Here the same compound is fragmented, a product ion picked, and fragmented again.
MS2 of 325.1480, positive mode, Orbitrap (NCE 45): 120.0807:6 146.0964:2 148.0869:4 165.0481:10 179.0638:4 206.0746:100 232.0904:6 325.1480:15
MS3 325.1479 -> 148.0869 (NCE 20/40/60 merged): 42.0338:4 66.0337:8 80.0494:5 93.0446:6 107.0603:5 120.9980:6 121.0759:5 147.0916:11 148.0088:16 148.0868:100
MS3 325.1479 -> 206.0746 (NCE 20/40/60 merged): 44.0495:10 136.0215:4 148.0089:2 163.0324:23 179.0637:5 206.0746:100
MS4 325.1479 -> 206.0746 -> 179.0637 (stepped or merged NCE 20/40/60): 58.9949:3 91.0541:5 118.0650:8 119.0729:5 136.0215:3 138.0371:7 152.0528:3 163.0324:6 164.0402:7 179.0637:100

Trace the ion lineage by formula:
C18H21N4S+ -(C8H9N)-> C10H12N3S+ -(CHN)-> C9H11N2S+
Q: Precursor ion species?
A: [M+H]+
Q: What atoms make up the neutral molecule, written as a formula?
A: C18H20N4S
Q: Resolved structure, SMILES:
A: Cc1sc2ncnc(N3CCN(c4ccccc4)CC3)c2c1C
